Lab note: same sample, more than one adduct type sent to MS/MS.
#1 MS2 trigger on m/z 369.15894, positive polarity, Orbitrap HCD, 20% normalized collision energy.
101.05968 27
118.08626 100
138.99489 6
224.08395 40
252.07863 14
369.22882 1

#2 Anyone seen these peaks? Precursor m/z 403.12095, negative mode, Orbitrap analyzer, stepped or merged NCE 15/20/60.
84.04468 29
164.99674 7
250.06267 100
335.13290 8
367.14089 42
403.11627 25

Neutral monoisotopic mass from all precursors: 368.1517 from 369.15894 as [M+H]+; 368.1515 from 403.12095 as [M+Cl]-.
{"formula": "C18H25ClN2O4", "smiles": "COC(=O)CCCNC(=O)C(CC(C)C)NC(=O)c1ccc(Cl)cc1"}
